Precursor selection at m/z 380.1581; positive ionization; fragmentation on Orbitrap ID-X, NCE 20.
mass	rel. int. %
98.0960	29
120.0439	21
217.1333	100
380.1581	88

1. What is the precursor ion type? [M+H]+
2. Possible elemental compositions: C19H20F3N3O2 (+0.2 ppm), C11H22ClF4N7O (-0.6 ppm), C16H30ClN3OS2 (-2.8 ppm); 49 CHNOPSFCl formulas within 5 ppm
3. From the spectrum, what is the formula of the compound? C19H20F3N3O2
4. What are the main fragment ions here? 217.1333 C13H17N2O+; 120.0439 C7H6NO+; 98.0960 C6H12N+
5. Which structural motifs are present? amide; pyridine; piperidine; trifluoromethyl
6. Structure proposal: O=C(Cc1cccnc1)N1CCCC(COc2ncccc2C(F)(F)F)C1
